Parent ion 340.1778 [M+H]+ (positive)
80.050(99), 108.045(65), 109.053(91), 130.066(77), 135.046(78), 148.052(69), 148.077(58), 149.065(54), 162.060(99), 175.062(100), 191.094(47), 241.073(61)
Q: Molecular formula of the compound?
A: C18H21N5O2
Q: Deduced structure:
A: Cc1noc2ncnc(N(Cc3ccnc(OC(C)C)c3)C3CC3)c12
Q: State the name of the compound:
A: N-cyclopropyl-3-methyl-N-{[2-(propan-2-yloxy)pyridin-4-yl]methyl}-[1,2]oxazolo[5,4-d]pyrimidin-4-amine
Q: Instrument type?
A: Bruker timsTOF Pro 2
Q: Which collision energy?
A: 40 eV
Q: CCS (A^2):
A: 181.2
